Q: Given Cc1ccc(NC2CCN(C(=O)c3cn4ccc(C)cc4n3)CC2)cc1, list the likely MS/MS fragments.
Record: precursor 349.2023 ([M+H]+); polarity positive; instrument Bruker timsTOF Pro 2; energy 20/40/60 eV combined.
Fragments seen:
77.039 : 5
104.050 : 9
131.061 : 23
159.056 : 100
242.129 : 19
266.129 : 21
349.203 : 31
